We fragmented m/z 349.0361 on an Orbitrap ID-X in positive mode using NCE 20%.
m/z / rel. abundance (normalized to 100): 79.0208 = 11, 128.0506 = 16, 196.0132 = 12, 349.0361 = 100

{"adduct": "[M+H]+", "neutral_mass": "348.0289", "formula": "C14H9ClF4N2O2", "fragments": "196.0132 C7H6ClF3N+, 128.0506 C6H7FNO+", "smiles": "O=C(Nc1ccc(Cl)c(C(F)(F)F)c1)Nc1ccc(O)cc1F"}
